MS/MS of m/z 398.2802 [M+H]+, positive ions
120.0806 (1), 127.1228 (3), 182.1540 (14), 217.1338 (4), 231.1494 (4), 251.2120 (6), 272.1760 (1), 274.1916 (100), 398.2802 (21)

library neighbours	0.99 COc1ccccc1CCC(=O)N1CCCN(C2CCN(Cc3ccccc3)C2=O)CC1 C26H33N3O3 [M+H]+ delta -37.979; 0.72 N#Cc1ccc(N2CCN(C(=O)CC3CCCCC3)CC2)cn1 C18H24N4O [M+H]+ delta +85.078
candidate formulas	C24H35N3O2 (0.0 ppm), C15H37FN7O2P (-0.3 ppm), C19H36ClN7 (+2.1 ppm); 16 CHNOPSFCl formulas within 5 ppm
formula	C24H35N3O2
precursor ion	C24H36N3O2+
rdbe	9
smiles	O=C(CC1CCCCC1)N1CCCN(C2CCN(Cc3ccccc3)C2=O)CC1
instrument	Orbitrap ID-X
collision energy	NCE 30
